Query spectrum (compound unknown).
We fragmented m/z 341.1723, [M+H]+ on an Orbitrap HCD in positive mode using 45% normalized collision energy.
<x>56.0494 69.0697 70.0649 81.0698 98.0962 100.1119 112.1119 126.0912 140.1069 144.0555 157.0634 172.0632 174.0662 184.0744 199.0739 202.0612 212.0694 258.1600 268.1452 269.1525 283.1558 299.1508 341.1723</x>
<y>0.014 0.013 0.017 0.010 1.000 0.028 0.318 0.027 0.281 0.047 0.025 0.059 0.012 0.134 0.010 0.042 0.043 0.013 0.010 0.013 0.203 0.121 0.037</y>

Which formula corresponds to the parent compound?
C17H20N6O2
Structure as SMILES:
CC1CCCN(C(=O)Cn2c(-c3nonc3N)nc3ccccc32)C1
